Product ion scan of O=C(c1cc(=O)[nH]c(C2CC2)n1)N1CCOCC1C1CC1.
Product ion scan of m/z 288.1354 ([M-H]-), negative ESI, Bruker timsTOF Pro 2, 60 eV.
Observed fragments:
65.999: 10 [C3NO-]
66.036: 54 [C4H4N-]
133.040: 8 [C7H5N2O-]
134.048: 7 [C7H6N2O-]
135.057: 100 [C7H7N2O-]
160.053: 4
